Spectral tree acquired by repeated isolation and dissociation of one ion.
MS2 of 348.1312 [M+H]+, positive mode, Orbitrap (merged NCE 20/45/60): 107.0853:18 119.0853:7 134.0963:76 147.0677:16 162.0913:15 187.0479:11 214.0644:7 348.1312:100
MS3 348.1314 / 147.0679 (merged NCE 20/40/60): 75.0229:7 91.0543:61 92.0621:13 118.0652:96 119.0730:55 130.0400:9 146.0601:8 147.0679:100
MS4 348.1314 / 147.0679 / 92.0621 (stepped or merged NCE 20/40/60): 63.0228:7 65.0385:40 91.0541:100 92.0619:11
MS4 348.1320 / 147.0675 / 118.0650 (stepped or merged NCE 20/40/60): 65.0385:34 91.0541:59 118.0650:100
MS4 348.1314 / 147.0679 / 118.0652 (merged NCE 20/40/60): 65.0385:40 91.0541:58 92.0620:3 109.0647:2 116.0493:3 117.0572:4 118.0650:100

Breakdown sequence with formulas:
C18H17F3N3O+, minus C9H8F3N2 gives C9H9NO+, minus C2HNO gives C7H8+
C18H17F3N3O+, minus C9H8F3N2 gives C9H9NO+, minus CHO gives C8H8N+
C18H17F3N3O+, minus C9H8F3N2 gives C9H9NO+, minus CHO gives C8H8N+
Which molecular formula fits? C18H16F3N3O. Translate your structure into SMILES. Cc1cc(C)cc(NC(=O)Cn2c(C(F)(F)F)nc3ccccc32)c1.
